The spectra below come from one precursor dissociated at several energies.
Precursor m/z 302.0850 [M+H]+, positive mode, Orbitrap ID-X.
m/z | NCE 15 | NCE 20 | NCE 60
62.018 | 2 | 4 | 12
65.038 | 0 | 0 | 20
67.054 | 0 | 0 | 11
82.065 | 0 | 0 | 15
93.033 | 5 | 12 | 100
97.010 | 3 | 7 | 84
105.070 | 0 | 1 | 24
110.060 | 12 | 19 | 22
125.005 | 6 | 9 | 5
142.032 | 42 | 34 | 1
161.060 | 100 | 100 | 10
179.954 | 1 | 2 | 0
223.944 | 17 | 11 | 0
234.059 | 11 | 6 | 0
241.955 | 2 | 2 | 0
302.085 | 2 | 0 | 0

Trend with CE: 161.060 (C10H9O2+) dominant early, 93.033 (C6H5O+) dominant late.
FORMULA	C16H15NO3S
SMILES	O=C(Cc1ccsc1)NCC(c1ccco1)c1ccco1
